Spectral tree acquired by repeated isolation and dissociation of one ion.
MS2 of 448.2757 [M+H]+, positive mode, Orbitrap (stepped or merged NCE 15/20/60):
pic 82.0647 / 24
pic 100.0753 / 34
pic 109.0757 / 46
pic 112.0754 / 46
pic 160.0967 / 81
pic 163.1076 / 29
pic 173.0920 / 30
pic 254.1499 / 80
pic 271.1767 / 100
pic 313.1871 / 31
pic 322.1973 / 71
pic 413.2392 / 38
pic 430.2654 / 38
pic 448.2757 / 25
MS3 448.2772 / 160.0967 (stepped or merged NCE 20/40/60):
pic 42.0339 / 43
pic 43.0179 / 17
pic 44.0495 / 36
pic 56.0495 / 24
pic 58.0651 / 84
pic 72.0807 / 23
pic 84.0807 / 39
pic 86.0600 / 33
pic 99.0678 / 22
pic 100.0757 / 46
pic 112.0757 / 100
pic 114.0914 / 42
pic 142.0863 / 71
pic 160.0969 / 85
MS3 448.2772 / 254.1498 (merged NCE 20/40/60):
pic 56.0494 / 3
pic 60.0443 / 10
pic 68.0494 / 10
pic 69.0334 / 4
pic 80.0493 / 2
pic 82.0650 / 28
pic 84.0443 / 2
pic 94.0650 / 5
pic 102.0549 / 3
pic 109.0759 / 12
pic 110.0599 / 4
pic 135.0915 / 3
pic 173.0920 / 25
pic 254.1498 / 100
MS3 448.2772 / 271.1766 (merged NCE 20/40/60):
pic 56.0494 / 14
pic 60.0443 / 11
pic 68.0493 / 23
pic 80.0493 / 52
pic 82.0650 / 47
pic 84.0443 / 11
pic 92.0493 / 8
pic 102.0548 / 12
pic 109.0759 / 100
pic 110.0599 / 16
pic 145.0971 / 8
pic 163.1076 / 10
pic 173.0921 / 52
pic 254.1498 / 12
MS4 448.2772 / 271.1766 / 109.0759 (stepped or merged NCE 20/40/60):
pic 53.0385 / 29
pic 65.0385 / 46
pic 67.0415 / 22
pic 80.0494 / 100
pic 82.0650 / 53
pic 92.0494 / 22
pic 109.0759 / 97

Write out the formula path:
C19H38N5O7+, minus C12H24N4O4 gives C7H14NO3+
C19H38N5O7+, minus C7H18N2O4 gives C12H20N3O3+
C19H38N5O7+, minus C7H15NO4 gives C12H23N4O3+, minus C6H14N2O3 gives C6H9N2+
{"formula": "C19H37N5O7", "class": "Organooxygen compounds / Carbohydrates and carbohydrate conjugates", "np_class": "Carbohydrates > Polyols", "smiles": "OC1(C)COC(OC2C(N)CC(N)C(OC3OC(CN)=CCC3N)C2O)C(O)C1NC", "name": "sisomicin", "reported_from": "Micromonospora inyonensis"}
